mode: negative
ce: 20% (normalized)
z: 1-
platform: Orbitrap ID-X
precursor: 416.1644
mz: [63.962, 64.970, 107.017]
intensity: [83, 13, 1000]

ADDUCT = [M-H]-
NEUTRAL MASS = 417.1722
CANDIDATE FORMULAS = C11H25F2N9O4S (-0.4 ppm), C21H27N3O4S (-1.3 ppm), C13H29ClFN7O3S (-2.0 ppm), C11H22F3N9O5 (+5.0 ppm); 65 CHNOPSFCl formulas within 5 ppm
FORMULA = C21H27N3O4S
PRECURSOR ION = C21H26N3O4S-
FRAGMENTS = 107.017 C3H7O2S-, 63.962 O2S-
SMILES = CCCS(=O)(=O)N1CCCc2cc(NC(=O)Nc3ccccc3OCC)ccc21
